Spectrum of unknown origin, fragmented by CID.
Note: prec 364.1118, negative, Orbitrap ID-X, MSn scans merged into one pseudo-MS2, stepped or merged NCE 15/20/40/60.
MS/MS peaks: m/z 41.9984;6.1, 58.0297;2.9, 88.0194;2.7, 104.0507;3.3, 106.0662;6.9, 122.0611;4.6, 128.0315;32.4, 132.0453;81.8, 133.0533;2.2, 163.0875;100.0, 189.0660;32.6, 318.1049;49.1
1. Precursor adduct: [M+HCOO]-
2. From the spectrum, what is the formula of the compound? C16H15F2N3O2
3. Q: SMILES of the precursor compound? C(=O)(Nc1ccc(CC(=O)NC)cc1)Nc1c(F)cccc1F
